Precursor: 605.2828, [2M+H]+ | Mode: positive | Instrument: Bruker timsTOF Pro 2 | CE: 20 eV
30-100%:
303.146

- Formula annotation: C15H18N4O3
